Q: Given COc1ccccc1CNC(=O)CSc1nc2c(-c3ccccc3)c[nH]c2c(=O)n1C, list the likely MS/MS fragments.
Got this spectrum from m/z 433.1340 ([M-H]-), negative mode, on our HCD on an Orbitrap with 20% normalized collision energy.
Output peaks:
ions = {224.082: 0.21, 255.046: 0.28, 270.070: 0.06, 296.049: 0.15, 359.150: 0.02, 376.111: 0.03, 433.133: 1.00}
